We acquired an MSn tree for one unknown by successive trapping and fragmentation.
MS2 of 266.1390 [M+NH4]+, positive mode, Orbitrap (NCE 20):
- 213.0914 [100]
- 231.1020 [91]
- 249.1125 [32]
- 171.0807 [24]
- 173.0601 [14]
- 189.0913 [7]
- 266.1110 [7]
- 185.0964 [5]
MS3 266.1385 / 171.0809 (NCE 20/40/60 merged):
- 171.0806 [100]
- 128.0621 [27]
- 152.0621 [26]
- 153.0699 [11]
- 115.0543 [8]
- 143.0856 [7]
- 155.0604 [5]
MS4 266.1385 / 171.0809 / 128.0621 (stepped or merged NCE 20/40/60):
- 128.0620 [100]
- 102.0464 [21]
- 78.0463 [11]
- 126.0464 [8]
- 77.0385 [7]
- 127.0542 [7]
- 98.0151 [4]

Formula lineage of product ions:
C14H20NO4+, minus C2H9NO3 gives C12H11O+, minus C2H3O gives C10H8+
Q: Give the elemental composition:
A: C14H16O4
Q: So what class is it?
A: Benzopyrans / 2-benzopyrans
Q: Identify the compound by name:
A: 3-(4-Oxopentyl)-8-hydroxy-3,4-dihydro-1H-2-benzopyran-1-one
Q: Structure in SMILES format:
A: CC(=O)CCCC1Cc2cccc(O)c2C(=O)O1
Q: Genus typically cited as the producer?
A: Penicillium
